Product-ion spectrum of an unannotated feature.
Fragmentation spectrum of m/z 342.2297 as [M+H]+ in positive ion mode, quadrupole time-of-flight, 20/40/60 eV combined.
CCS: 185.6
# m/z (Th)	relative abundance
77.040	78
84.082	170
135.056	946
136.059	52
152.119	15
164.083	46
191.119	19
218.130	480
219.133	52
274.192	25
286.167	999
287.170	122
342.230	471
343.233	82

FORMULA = C19H27N5O
GROUPS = amide, piperidine, pyrazole
SMILES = CC(C)(C)n1nc(C2CC2)cc1C(=O)N1CCCC(n2cccn2)C1
